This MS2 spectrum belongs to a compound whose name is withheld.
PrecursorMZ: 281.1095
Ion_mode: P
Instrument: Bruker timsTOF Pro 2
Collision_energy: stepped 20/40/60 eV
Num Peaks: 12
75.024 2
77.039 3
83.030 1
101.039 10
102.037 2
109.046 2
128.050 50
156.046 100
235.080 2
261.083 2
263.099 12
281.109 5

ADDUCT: [M+H]+
PRECURSOR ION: C17H14FN2O+
NEUTRAL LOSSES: H2O (water) to 263.099
FORMULA: C17H13FN2O
RDBE: 12
SMILES: Cc1cc(F)ccc1NC(=O)c1cccc2cccnc12
